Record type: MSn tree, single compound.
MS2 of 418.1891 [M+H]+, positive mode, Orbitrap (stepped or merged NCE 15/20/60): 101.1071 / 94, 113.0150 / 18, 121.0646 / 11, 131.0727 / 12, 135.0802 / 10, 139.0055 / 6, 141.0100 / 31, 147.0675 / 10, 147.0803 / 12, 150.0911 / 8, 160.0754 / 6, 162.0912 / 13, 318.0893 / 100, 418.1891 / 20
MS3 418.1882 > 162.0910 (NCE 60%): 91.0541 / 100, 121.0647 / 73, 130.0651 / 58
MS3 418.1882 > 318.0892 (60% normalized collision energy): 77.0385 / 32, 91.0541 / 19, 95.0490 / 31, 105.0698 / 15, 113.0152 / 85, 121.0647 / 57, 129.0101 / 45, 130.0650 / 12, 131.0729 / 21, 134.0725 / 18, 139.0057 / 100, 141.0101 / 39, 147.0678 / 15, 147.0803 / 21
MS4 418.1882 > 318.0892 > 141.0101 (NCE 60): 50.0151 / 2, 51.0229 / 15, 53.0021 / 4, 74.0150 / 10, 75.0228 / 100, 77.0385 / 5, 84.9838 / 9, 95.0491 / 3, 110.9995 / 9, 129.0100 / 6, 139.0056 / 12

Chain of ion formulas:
C22H29ClN3O3+ -(C12H17ClN2O2)-> C10H12NO+
C22H29ClN3O3+ -(C5H12N2)-> C17H17ClNO3+ -(C10H11NO2)-> C7H6ClO+
formula: C22H28ClN3O3
smiles: COc1ccc(C(CNC(=O)COc2ccc(Cl)cc2)N2CCN(C)CC2)cc1
